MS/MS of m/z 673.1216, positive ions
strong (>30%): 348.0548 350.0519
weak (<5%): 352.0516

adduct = [2M+Na]+
formula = C14H16ClN3O2S
precursor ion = C28H32Cl2N6NaO4S2+
rdbe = 8
name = 1-[(4-chloro-2-methoxyphenyl)methyl]-3-methyl-3-[(1,3-thiazol-2-yl)methyl]urea
smiles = COc1cc(Cl)ccc1CNC(=O)N(C)Cc1nccs1
instrument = Bruker timsTOF Pro 2
collision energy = stepped 20/40/60 eV
ccs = 237.7
